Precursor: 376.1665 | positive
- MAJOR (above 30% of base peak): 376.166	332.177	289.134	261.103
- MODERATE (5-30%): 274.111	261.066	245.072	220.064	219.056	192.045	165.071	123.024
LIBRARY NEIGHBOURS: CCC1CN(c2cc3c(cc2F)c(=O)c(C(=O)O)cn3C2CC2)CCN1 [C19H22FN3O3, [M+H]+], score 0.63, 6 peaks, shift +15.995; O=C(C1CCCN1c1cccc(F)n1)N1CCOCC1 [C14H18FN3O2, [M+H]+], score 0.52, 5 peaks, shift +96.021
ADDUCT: [M+H]+
CANDIDATE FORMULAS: C19H22FN3O4 (-0.6 ppm), C14H23ClFN7O2 (+1.7 ppm), C13H26N7O2PS (-3.8 ppm), C20H18FN7 (-4.1 ppm), C14H26ClN7OS (-4.2 ppm); 46 CHNOPSFCl formulas within 5 ppm
FORMULA: C19H22FN3O4
PRECURSOR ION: C19H23FN3O4+
FRAGMENTS: 332.177 C18H23FN3O2+, 289.134 C16H18FN2O2+, 274.111 C15H15FN2O2+, 245.072 C13H10FN2O2+, 220.064 C11H9FN2O2+, 219.056 C11H8FN2O2+, 192.045 C10H7FNO2+
CLASS: Quinolines and derivatives / Quinoline carboxylic acids
SMILES: COc1c(N2CCNC(C)C2)c(F)cc2c(=O)c(C(=O)O)cn(C3CC3)c12
NAME: Gatifloxacin
INSTRUMENT: Orbitrap ID-X, MSn scans merged into one pseudo-MS2
COLLISION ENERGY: NCE 20/30/40/60 merged
